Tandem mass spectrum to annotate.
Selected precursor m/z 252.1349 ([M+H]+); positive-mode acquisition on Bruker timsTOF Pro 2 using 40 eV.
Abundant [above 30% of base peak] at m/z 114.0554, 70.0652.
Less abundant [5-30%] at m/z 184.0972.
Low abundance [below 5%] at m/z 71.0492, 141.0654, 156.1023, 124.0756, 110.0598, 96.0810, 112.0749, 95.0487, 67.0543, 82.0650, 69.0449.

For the [M+H]+ case the neutral comes to 252.1349 - 1.0073 = 251.1276 Da.
At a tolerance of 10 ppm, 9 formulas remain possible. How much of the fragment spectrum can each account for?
C9H18FN3O4 -2.0 ppm, 83%
C12H17N3O3 +2.5 ppm, 100%
C10H19F2N3S +3.4 ppm, 40%
C10H22NO4P -4.1 ppm, 82%
C7H18ClN7O +5.9 ppm, 43%
C12H17N3O3 is favoured by the fragmentation data (+2.5 ppm; RDBE 6).
Product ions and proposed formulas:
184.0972 C9H14NO3+, loss of C3H4N2
156.1023 C8H14NO2+, loss of C4H4N2O
114.0554 C5H8NO2+, loss of C7H10N2O
71.0492 C4H7O+, loss of C8H11N3O2
70.0652 C4H8N+, loss of C8H10N2O3; pyrrolinium (proline/pyrrolidine immonium)
Spectrum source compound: O=C(O)CC1CCCN1C(=O)CCn1ccnc1, C12H17N3O3.
